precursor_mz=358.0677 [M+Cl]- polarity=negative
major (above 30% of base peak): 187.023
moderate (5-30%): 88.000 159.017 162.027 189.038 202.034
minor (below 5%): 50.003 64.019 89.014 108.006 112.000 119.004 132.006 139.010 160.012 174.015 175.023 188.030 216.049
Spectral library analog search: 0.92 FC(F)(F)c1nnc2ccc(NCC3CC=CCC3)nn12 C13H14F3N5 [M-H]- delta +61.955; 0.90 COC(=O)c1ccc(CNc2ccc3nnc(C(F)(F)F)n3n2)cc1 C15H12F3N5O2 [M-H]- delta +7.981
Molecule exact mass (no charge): 323.0994
Possible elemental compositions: C19H17NO2S (+0.9 ppm), C12H17N7S2 (-1.2 ppm), C11H18F5NO2S (+1.4 ppm), C14H12F3N5O (-3.4 ppm), C8H17ClF3N5O3 (+3.4 ppm); 28 CHNOPSFCl formulas within 5 ppm
Based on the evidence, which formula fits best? C14H12F3N5O
What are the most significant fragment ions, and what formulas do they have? 202.034 C6H3F3N5-, 189.038 C6H4F3N4-, 187.023 C6H2F3N4-
Unsaturation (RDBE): 10
Resolved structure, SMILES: OC(CNc1ccc2nnc(C(F)(F)F)n2n1)c1ccccc1
MS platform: Orbitrap ID-X
Energy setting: NCE 60
